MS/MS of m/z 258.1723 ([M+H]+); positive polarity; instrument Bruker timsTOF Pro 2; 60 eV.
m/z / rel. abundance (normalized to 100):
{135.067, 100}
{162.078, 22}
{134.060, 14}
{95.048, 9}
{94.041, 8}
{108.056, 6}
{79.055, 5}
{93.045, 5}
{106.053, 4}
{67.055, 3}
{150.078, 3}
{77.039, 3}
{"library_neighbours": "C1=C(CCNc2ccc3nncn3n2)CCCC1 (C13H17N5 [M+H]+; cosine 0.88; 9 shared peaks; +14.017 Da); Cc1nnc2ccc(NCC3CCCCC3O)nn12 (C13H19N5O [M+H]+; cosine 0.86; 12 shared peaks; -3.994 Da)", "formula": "C14H19N5", "fragments": "162.078 C7H8N5+; 150.078 C6H8N5+; 135.067 C6H7N4+; 134.060 C6H6N4+; 79.055 C6H7+; 77.039 C6H5+; 67.055 C5H7+", "smiles": "n1nc(C)n2nc(NCCC3=CCCCC3)ccc12"}
